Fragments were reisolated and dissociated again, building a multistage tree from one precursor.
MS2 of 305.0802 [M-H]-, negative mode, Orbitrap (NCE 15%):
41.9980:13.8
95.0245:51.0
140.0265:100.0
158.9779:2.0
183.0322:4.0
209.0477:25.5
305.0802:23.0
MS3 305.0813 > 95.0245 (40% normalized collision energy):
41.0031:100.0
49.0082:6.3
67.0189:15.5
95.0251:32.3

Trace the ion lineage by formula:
C14H14ClN4O2- -(C10H11ClN2O)-> C4H3N2O-
1. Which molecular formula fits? C14H15ClN4O2
2. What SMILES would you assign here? Cc1c(Cl)cccc1NC(=O)NCCn1ncccc1=O
